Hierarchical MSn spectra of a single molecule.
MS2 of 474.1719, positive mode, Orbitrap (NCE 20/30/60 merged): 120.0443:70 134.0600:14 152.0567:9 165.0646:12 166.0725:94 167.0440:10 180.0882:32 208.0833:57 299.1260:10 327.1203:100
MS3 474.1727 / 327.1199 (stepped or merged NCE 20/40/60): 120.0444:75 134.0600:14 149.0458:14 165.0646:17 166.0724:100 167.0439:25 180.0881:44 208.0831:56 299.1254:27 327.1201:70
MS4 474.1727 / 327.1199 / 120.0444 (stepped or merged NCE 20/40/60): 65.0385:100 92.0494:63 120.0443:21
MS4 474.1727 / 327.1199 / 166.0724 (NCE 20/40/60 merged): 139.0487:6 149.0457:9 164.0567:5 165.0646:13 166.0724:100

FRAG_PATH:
C20H24N7O7+, minus C5H9NO4 gives C15H15N6O3+, minus C8H9N5O2 gives C7H6NO+
C20H24N7O7+, minus C5H9NO4 gives C15H15N6O3+, minus C9H7NO2 gives C6H8N5O+
Adduct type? [M+H]+. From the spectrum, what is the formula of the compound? C20H23N7O7. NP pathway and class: Alkaloids; Pseudoalkaloids. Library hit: Calcium levofolinate. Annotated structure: O=c1nc(N)[nH]c2c1N(C=O)C(CNc1ccc(C(=O)NC(CCC(=O)O)C(=O)O)cc1)CN2. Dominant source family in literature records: Hominidae.
